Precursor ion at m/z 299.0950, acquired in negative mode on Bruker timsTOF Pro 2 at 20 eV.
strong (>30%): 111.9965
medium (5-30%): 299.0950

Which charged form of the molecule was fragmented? [M-H]-. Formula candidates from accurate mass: C7H15ClF2N8O (-0.9 ppm), C17H17ClN2O (-2.2 ppm), C14H17FO6 (+4.5 ppm), C18H20S2 (+5.4 ppm), C11H9FN10 (+9.0 ppm); 42 CHNOPSFCl formulas within 10 ppm. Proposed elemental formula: C17H17ClN2O. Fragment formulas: 111.9965 C5H3ClN-. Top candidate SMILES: O=C(NC(Cc1ccccc1)C1CC1)c1ccncc1Cl.
